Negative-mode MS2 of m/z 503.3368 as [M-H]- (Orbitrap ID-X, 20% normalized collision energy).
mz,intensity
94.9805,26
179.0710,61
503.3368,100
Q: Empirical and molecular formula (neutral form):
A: C30H48O6
Q: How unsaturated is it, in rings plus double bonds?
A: 7
Q: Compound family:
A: Prenol lipids / Triterpenoids
Q: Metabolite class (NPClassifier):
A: Terpenoids > Triterpenoids > Ursane and Taraxastane triterpenoids
Q: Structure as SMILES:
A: CC1CCC2(C(=O)O)CCC3(C)C(=CCC4C5(C)CC(O)C(O)C(C)(CO)C5CCC43C)C2C1(C)O
Q: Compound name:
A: Myrianthic acid
